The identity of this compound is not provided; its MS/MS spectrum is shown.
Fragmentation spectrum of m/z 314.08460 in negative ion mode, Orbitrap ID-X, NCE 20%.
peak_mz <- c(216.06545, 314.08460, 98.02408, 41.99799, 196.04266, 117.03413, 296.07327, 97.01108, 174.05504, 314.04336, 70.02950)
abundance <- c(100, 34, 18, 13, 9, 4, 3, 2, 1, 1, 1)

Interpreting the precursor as [M-H]- gives M = 314.08460 + 1.0073, i.e. 315.0919 Da.
Considering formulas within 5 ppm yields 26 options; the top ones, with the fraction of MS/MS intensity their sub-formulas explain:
C12H17F4NO2S +0.8 ppm, 95%
C17H17NO3S -3.3 ppm, 100%
C8H19FN5O3PS -3.6 ppm, 97%
The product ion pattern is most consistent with C17H17NO3S (mass error -3.3 ppm, RDBE 10).
Assign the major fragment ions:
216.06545 C12H10NO3-, loss of C5H6S
196.04266 C9H10NO2S-, loss of C8H6O
117.03413 C8H5O-, loss of C9H11NO2S
98.02408 C4H4NO2-, loss of C13H12OS
41.99799 CNO-, loss of C16H16O2S; cyanate
The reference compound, CC(O)(CNC(=O)c1cc2ccccc2o1)Cc1ccsc1, has the formula C17H17NO3S.
